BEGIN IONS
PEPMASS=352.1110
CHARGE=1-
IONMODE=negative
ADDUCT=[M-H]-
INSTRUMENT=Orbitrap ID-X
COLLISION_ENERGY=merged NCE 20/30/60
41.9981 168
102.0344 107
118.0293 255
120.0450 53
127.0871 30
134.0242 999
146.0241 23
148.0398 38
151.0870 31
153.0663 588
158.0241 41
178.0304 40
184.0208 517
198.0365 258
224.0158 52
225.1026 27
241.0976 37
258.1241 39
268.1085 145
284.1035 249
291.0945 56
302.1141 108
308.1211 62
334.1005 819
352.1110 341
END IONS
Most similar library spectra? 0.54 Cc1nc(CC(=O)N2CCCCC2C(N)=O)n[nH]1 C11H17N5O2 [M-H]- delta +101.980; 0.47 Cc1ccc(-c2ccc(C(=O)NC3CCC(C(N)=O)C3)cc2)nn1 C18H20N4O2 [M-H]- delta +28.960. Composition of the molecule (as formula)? C16H17F2N3O4. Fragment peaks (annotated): 334.1005 C16H14F2N3O3-; 153.0663 C7H9N2O2-; 134.0242 C7H4NO2-. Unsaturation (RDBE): 9. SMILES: NC(=O)C1(NC(=O)CN2C(=O)C(F)(F)Oc3ccccc32)CCCC1.
